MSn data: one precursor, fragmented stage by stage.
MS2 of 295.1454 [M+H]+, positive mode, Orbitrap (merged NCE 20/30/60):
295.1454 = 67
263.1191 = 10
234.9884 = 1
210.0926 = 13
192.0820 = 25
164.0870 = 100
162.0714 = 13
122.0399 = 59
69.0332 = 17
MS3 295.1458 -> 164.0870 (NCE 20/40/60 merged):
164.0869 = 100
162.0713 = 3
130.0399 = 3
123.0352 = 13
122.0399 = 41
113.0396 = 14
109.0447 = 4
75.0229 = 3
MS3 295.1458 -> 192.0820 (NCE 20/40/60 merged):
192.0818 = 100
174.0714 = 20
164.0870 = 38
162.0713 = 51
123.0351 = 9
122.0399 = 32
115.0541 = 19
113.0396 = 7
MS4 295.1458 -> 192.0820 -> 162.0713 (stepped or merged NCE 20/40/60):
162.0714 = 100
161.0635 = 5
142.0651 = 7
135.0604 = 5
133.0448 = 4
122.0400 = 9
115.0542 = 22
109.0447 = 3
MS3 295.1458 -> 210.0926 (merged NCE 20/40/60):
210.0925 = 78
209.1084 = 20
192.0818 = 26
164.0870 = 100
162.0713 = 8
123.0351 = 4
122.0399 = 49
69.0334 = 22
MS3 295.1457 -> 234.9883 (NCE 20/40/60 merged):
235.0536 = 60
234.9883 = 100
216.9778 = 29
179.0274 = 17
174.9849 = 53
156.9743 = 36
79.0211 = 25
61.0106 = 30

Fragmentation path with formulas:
C15H20FN2O3+ -(C5H9NO3)-> C10H11FN+
C15H20FN2O3+ -(C4H9NO2)-> C11H11FNO+ -(CH2O)-> C10H9FN+
formula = C15H19FN2O3
smiles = C1(C(=O)NCCC(=O)OC)CCN(c2ccccc2F)C1
